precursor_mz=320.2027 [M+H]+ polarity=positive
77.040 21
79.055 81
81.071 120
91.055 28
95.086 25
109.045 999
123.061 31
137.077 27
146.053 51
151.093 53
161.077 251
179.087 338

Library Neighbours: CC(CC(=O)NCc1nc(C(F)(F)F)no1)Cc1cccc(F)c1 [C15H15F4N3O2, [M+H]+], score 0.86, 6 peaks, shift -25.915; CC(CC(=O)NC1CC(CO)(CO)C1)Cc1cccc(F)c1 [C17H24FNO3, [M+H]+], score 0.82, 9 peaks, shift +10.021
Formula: C19H26FNO2
Smiles: C=CCC1(NC(=O)CC(C)Cc2cccc(F)c2)CCOCC1
Instrument: Bruker timsTOF Pro 2
Collision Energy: 40 eV
Ccs: 169.5
